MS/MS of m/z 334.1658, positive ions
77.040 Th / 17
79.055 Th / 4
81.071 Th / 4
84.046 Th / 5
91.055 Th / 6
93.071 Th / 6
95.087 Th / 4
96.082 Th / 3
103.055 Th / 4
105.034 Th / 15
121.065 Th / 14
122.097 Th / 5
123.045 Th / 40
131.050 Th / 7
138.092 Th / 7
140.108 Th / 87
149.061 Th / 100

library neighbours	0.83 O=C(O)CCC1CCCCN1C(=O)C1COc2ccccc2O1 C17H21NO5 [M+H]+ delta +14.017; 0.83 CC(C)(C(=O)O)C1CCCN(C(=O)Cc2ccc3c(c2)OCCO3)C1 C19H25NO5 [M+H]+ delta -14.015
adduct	[M+H]+
neutral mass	333.1576
candidate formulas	C18H23NO5 (+2.7 ppm), C8H22ClF2N9O (-5.6 ppm), C11H20FN7O4 (+7.3 ppm); 33 CHNOPSFCl formulas within 10 ppm
formula	C18H23NO5
diagnostic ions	91.055 = benzyl/tropylium, 77.040 = phenyl
groups	carboxylic acid, amide, benzene ring, piperidine
smiles	O=C(O)CCC1CCCCN1C(=O)Cc1ccc2c(c1)OCCO2
instrument	Bruker timsTOF Pro 2
collision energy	60 eV
ccs	178.3
